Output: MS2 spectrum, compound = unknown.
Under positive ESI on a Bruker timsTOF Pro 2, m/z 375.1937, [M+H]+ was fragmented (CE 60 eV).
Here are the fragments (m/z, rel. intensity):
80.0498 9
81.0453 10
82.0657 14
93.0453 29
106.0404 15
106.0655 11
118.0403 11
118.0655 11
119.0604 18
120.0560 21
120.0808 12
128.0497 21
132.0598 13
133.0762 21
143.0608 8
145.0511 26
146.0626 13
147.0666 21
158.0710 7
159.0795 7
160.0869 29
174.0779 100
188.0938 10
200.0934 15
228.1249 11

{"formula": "C21H22N6O", "smiles": "O=C(C1CCN(c2cncc(-n3cccn3)n2)CC1)N1CCc2ccccc21", "name": "1-{1-[6-(1H-pyrazol-1-yl)pyrazin-2-yl]piperidine-4-carbonyl}-2,3-dihydro-1H-indole"}
